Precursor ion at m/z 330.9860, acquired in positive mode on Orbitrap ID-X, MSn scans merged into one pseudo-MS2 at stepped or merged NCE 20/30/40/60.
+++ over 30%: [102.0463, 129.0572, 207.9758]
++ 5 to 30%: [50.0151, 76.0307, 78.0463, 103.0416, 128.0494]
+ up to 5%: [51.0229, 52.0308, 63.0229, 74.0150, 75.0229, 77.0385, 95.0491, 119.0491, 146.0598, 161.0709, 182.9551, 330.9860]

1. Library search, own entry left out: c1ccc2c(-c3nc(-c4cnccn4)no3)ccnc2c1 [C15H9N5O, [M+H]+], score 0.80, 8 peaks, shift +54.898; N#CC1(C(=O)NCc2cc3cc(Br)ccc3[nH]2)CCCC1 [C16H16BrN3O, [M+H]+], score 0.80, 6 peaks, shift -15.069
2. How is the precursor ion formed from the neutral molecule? [M+H]+
3. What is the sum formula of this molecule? C10H11BrN4O2S
4. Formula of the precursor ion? C10H12BrN4O2S+
5. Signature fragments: 77.0385 = phenyl
6. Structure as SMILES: CS(=O)(=O)NCc1cn(-c2ccccc2Br)nn1
